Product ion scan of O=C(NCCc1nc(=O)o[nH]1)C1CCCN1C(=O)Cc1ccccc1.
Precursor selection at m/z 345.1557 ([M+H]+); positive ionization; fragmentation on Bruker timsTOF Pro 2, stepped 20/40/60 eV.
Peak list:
               m/z relative abundance                Ion
--------------------------------------------------------
           70.0655                 57             C4H8N+
           91.0544                 21              C7H7+
           92.0586                 11
          188.1081                100          C12H14NO+
          189.0472                  3
          216.1006                 24         C13H14NO2+
          216.1063                  5
          227.1155                 29         C9H15N4O3+
